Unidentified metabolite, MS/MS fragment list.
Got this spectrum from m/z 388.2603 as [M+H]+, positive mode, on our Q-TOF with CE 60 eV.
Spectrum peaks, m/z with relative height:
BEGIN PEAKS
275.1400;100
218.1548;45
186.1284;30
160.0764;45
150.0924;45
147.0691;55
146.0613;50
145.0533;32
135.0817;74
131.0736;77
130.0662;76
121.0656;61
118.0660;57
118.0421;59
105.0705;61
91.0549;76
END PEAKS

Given [M+H]+, one obtains M = 388.2603 - 1.0073 = 387.2530 Da.
How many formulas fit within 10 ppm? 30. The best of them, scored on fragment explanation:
C22H33N3O3 +2.1 ppm, 100%
C15H30FN9O2 +6.1 ppm, 84%
C27H33NO -8.2 ppm, 89%
C18H29N9O +9.1 ppm, 89%
We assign C22H33N3O3, which fits the MS/MS peaks best (+2.1 ppm; RDBE = 8).
With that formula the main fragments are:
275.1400 C15H19N2O3+, loss of C7H15N
135.0817 C9H11O+, loss of C13H23N3O2
131.0736 C9H9N+, loss of C13H25N2O3
130.0662 C9H8N+, loss of C13H26N2O3
121.0656 C8H9O+, loss of C14H25N3O2
105.0705 C8H9+, loss of C14H25N3O3
91.0549 C7H7+, loss of C15H27N3O3; benzyl/tropylium
Our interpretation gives 1-(3-hydroxyazetidin-3-yl)-N-[2-(2-methoxyphenyl)-2-(piperidin-1-yl)ethyl]cyclobutane-1-carboxamide (C22H33N3O3): COc1ccccc1C(CNC(=O)C1(C2(O)CNC2)CCC1)N1CCCCC1
Configuration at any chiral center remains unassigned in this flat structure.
